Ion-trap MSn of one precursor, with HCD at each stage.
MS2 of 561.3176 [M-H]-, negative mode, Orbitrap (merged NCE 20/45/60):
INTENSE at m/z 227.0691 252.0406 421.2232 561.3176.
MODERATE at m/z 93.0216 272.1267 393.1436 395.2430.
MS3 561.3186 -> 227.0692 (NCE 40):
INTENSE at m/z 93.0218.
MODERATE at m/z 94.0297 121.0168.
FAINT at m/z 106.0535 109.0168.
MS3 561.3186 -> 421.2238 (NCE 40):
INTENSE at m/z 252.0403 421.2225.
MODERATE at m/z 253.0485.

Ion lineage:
C31H41N6O4- -(C7H12N2O)-> C24H29N4O3-
1. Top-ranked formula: C31H42N6O4
2. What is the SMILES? CCN1C(C)(C)CC(Oc2ccc(C(=O)Nc3ccc(NC(=O)Nc4cc(C(C)(C)C)on4)cc3)nc2)CC1(C)C
